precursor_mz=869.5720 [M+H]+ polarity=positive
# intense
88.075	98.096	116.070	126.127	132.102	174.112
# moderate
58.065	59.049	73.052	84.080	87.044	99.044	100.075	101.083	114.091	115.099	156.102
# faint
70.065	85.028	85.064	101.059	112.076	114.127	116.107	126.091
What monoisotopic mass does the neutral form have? 868.5660. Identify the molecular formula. C46H80N2O13. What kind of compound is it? Organooxygen compounds / Carbohydrates and carbohydrate conjugates. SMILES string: CCC1OC(=O)CC(O)C(C)C(OC2OC(C)C(O)C(N(C)C)C2O)C(CCN2CC(C)CC(C)C2)CC(C)C(=O)C=CC(C)=CC1COC1OC(C)C(O)C(OC)C1OC. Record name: Tilmicosin. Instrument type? Orbitrap ID-X. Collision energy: 45% (normalized).
